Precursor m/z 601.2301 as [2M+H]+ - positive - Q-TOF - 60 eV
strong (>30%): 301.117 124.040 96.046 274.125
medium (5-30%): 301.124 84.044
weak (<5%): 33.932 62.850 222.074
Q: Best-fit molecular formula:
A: C16H16N2O4
Q: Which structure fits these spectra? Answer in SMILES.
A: Cc1nc(C)c(C(=O)N2Cc3ccccc3CC2C(=O)O)o1
